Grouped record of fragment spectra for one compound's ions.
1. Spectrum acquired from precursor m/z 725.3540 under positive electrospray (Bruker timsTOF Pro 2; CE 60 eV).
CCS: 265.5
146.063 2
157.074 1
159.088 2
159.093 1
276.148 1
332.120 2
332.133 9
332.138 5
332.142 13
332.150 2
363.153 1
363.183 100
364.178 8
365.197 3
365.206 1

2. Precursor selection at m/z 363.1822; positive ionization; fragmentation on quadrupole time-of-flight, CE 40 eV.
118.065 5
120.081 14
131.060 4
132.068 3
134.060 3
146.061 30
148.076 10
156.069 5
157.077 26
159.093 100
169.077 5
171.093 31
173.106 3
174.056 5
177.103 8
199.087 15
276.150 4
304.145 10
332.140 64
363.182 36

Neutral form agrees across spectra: 362.1734 from 725.3540 as [2M+H]+, 362.1749 from 363.1822 as [M+H]+.
Question: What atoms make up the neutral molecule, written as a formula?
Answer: C21H22N4O2
Question: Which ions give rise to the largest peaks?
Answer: from the [2M+H]+ precursor, 363.183 C21H23N4O2+; 332.138 C20H18N3O2+
Question: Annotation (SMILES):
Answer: CNC(=O)c1cccc(NC(=O)Cn2c(C3CC3)nc3ccccc32)c1C
Question: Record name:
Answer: 3-[2-(2-cyclopropyl-1H-1,3-benzodiazol-1-yl)acetamido]-N,2-dimethylbenzamide
